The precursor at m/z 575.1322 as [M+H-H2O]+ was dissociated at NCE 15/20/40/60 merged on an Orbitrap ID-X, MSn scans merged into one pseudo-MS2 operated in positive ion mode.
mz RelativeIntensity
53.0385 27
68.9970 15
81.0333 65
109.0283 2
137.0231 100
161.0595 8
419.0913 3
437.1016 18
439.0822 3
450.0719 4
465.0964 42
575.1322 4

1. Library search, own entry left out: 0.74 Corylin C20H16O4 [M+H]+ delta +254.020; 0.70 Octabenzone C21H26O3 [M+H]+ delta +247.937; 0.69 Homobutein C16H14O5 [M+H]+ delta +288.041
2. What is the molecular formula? C34H24O10
3. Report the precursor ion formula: C34H23O9+
4. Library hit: Mulberrofuran q
5. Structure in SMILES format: CC12CC(c3ccc(O)cc3O1)C13OC1(c1ccc(O)cc1O)Oc1cc(-c4cc5ccc(O)cc5o4)cc(O)c1C3C2=O
